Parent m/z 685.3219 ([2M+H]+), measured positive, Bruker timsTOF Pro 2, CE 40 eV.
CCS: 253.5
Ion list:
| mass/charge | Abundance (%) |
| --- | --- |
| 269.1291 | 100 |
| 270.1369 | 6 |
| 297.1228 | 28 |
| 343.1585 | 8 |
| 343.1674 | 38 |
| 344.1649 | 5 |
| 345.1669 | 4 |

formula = C19H22N2O4
fragments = 297.1228 C17H17N2O3+, 269.1291 C16H17N2O2+
groups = ester; amide; benzene ring; pyridine
smiles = CCOC(=O)C1(NC(=O)c2cc3ccccc3c(=O)[nH]2)CCCCC1
